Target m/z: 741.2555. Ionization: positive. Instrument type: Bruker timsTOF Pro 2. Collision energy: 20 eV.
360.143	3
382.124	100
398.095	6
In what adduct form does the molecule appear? [2M+Na]+. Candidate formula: C20H19F2NO3.
